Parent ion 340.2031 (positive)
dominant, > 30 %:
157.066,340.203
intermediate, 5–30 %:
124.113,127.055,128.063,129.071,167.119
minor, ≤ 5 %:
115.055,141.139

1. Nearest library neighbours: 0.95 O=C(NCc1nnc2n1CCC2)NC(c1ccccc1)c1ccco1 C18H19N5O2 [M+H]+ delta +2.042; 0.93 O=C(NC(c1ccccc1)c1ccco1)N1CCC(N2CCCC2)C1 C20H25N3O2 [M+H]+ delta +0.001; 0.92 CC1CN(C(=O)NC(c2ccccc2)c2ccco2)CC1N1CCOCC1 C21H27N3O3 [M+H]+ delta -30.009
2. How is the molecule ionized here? [M+H]+
3. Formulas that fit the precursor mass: C15H28F3N3S (+0.6 ppm), C20H25N3O2 (+3.4 ppm), C16H31ClFNO3 (-5.4 ppm), C17H29N3O2S (-6.6 ppm); 28 CHNOPSFCl formulas within 10 ppm
4. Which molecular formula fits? C20H25N3O2
5. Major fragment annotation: 167.119 C9H15N2O+, 157.066 C11H9O+, 141.139 C8H17N2+, 129.071 C10H9+, 128.063 C10H8+, 127.055 C10H7+, 124.113 C8H14N+
6. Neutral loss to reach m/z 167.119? C11H11NO
7. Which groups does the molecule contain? tertiary amine, urea, benzene ring, piperidine, furan
8. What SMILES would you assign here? O=C(NC1CCN(C2CC2)CC1)NC(c1ccccc1)c1ccco1
9. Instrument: Bruker timsTOF Pro 2
10. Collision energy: stepped 20/40/60 eV
11. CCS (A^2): 184.6
